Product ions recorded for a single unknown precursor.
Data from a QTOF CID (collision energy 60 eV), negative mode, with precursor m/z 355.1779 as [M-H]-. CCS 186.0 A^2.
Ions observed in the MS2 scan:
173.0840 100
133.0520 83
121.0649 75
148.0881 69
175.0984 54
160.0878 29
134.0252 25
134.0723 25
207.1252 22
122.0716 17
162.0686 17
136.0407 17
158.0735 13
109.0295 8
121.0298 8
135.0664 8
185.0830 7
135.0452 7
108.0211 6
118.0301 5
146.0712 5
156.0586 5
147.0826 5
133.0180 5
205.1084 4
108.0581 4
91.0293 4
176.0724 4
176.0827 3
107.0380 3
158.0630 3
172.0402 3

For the [M-H]- case the neutral comes to 355.1779 + 1.0073 = 356.1852 Da.
Formula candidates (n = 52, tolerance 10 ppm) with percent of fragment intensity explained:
C19H24N4O3 +0.9 ppm, 100%
C12H24N10OS -1.0 ppm, 100%
C17H29N2O4P -3.7 ppm, 100%
C13H25N8O2P +3.8 ppm, 100%
Result: C19H24N4O3 (+0.9 ppm, RDBE 10). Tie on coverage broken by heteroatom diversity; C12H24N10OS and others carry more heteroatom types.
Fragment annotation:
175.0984 C9H11N4-, loss of C10H12O3
173.0840 C9H9N4-, loss of C10H14O3
148.0881 C8H10N3-, loss of C11H13NO3
133.0520 C6H5N4-, loss of C13H18O3
121.0649 C8H9O-, loss of C11H14N4O2
Identified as COC1CC(c2nc(C3CC3)n[nH]2)N(Cc2cccc3c2OCCO3)C1 (molecular formula C19H24N4O3).
Note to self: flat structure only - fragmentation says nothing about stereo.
